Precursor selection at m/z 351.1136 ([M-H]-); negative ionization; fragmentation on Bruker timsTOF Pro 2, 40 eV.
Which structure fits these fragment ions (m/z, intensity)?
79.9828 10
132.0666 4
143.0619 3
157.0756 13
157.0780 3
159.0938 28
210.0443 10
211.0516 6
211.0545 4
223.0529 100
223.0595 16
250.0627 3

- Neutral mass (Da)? 352.1205
- Molecular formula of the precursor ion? C15H19N4O4S-
- Which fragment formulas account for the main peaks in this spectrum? 211.0516 C12H7N2O2-, 210.0443 C12H6N2O2-, 79.9828 H2NO2S-
- Empirical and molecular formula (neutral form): C15H20N4O4S
- Rings/DBs: 8
- Structure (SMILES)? COCCc1noc(CN2CCCc3ccc(S(N)(=O)=O)cc32)n1
